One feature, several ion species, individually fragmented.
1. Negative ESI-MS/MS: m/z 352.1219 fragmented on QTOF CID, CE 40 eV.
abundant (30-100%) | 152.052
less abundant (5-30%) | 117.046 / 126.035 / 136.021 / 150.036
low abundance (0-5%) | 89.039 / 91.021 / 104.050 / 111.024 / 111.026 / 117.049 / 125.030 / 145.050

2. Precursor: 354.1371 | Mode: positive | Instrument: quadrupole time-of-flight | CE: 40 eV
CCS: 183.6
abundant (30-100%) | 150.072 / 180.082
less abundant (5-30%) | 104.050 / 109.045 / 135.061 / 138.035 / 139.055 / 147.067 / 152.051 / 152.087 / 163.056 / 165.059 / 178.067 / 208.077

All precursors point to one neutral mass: 353.1292 from 352.1219 as [M-H]-; 353.1298 from 354.1371 as [M+H]+.
MolecularFormula: C18H16FN5O2. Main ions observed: from the [M-H]- precursor, 152.052 C8H7FNO-; 150.036 C8H5FNO-; 136.021 C7H3FNO-; 89.039 C7H5-. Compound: 1-(7-fluoro-3,4-dihydro-2H-1,4-benzoxazin-4-yl)-2-(5-phenyl-2H-1,2,3,4-tetrazol-2-yl)propan-1-one. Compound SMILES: C(=O)(C(C)n1nnc(-c2ccccc2)n1)N1CCOc2cc(F)ccc21.
